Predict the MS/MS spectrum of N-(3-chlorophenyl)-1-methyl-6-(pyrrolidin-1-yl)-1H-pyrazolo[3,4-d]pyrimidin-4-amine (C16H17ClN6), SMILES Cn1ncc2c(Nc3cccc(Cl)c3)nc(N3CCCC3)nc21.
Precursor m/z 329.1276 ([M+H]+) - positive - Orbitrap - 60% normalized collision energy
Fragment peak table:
m/e: 55.0539 70.0647 148.0612 233.0585 258.0537 287.0806 327.1116 329.1271
RelativeIntensity: 9 7 9 14 100 53 18 18
